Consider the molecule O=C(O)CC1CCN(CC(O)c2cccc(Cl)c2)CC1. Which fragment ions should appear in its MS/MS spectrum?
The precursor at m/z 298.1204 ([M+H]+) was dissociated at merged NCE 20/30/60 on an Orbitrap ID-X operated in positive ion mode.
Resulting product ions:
43.018	3
67.054	5
71.049	4
79.054	5
81.069	9
82.065	3
85.064	6
103.054	14
125.015	5
130.065	5
131.073	5
139.030	17
166.041	3
168.057	4
280.110	100
298.120	37
